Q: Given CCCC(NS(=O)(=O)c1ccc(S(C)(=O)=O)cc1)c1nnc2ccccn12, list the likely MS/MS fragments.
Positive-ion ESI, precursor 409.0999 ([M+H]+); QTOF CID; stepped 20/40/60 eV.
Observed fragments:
78.035 -- 40, 93.045 -- 96, 120.056 -- 435, 132.056 -- 89, 133.064 -- 81, 147.068 -- 36, 155.017 -- 62, 174.104 -- 603, 183.024 -- 75, 218.979 -- 44, 290.052 -- 25, 409.101 -- 999
CCS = 182.9
